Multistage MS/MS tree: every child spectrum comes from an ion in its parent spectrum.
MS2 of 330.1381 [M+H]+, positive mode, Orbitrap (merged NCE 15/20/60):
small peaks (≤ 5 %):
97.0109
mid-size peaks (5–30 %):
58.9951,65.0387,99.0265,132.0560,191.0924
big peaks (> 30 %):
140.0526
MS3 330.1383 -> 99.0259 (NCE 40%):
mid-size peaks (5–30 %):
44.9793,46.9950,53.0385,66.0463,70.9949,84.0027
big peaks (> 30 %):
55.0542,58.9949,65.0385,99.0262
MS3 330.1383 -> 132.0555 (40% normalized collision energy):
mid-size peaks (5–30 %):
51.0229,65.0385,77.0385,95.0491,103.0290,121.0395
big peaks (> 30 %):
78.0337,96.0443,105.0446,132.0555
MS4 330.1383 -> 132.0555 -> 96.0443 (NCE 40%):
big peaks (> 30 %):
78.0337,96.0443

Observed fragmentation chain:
C16H20N5OS+ -(C9H14N2OS)-> C7H6N3+
Which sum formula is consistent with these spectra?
C16H19N5OS
Any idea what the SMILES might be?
Cc1nc(C)c(C(C)N(C)C(=O)Cn2ncc3cccnc32)s1
